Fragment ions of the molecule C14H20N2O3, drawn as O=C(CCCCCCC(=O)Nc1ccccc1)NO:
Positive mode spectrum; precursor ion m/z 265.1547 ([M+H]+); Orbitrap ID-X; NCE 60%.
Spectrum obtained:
55.018 20
55.054 100
67.054 18
69.070 30
83.085 25
91.054 13
92.049 41
93.070 24
94.065 95
95.049 39
104.049 11
120.044 33
